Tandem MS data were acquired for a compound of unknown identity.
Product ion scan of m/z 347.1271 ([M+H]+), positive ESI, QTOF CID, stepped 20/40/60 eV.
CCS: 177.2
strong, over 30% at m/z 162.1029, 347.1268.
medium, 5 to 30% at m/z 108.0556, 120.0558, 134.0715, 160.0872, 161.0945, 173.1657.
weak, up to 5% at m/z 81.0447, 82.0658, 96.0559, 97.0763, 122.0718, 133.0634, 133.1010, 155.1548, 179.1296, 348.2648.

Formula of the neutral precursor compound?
C17H19ClN4O2
Compound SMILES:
O=C(COc1ccccc1Cl)NC1CCCN(c2cccnn2)C1
